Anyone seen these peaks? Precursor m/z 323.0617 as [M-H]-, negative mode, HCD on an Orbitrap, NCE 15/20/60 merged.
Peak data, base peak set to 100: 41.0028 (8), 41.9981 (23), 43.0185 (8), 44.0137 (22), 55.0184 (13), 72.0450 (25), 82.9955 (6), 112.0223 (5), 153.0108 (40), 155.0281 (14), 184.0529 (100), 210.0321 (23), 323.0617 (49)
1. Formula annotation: C15H17ClN2O2S
2. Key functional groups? alcohol, urea, benzene ring, thiophene, aryl chloride
3. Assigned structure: O=C(NCCC(O)c1cccc(Cl)c1)NCc1cccs1
